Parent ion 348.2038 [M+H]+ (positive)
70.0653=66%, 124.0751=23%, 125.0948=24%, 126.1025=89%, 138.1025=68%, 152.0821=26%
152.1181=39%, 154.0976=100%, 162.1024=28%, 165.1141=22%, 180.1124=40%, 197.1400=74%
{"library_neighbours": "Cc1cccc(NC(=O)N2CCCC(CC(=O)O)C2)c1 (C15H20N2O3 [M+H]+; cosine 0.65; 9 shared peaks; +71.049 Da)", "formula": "C17H25N5O3", "rdbe": "8", "smiles": "CCCc1n[nH]c(C2CN(C(=O)C3CC(=O)N(C4CC4)C3)CCO2)n1", "instrument": "Bruker timsTOF Pro 2", "collision_energy": "60 eV", "ccs": "178.6"}
